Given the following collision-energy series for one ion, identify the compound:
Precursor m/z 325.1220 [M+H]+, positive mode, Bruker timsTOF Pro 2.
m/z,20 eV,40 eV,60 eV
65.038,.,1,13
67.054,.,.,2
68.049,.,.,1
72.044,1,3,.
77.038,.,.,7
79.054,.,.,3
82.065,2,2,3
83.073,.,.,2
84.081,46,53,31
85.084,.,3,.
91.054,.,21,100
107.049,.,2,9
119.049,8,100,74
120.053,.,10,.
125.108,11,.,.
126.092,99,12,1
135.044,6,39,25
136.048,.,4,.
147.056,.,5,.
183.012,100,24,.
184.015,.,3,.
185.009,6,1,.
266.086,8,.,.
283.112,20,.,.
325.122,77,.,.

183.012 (C8H7O3S+) dominates at low energy and 91.054 (C7H7+) at high energy.
FORMULA: C15H20N2O4S
SMILES: CC(=O)N1CCC(NS(=O)(=O)c2ccc3c(c2)CCO3)CC1
